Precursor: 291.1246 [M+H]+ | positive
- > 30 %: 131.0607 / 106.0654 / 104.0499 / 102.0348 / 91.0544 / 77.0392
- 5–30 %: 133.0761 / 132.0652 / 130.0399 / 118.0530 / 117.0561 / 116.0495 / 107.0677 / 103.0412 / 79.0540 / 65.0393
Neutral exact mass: 290.1168
Molecular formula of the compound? C17H14N4O
Degrees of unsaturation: 13
Annotated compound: 3-({[3-(2-methylphenyl)-1,2,4-oxadiazol-5-yl]methyl}amino)benzonitrile
SMILES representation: Cc1ccccc1-c1noc(CNc2cccc(C#N)c2)n1
Instrument: Bruker timsTOF Pro 2
CE: 60 eV
CCS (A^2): 168.9
